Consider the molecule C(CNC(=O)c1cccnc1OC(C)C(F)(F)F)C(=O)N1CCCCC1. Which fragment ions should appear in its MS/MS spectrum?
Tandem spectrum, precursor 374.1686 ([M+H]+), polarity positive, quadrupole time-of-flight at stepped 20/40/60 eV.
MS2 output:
218.043 100 C9H7F3NO2+
289.080 48 C12H12F3N2O3+
122.024 42 C6H4NO2+
374.169 27 C17H23F3N3O3+
86.096 23 C5H12N+
94.029 13 C5H4NO+
140.108 9 C8H14NO+
247.069 9 C10H10F3N2O2+
198.036 3 C9H6F2NO2+
